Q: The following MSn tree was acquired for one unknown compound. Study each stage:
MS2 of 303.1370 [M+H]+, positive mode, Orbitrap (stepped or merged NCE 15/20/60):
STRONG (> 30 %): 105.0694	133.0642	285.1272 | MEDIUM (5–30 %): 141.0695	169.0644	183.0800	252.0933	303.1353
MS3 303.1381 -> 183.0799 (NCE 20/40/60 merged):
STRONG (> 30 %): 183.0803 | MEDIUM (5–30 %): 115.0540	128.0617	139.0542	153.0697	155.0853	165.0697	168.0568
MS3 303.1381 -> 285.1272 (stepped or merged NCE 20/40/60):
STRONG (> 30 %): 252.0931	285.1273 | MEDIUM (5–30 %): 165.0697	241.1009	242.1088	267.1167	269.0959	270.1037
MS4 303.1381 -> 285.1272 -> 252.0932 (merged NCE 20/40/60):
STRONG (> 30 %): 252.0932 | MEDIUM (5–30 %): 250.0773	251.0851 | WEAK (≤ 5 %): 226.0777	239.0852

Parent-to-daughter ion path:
C21H19O2+ -(C8H8O)-> C13H11O+
C21H19O2+ -(H2O)-> C21H17O+ -(CH5O)-> C20H12+
Formula: C21H18O2
Name: 1-(4-methylphenyl)-2-(2-phenylphenoxy)ethanone
Smiles: Cc1ccc(C(=O)COc2ccccc2-c2ccccc2)cc1
